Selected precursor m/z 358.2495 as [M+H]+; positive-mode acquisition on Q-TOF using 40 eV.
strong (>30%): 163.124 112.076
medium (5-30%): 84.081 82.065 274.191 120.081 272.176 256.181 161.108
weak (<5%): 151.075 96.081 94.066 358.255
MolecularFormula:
C21H31N3O2
Give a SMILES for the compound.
CC(C)(C)C(=O)N1CCC(C(=O)N2CCN(c3ccccc3)CC2)CC1
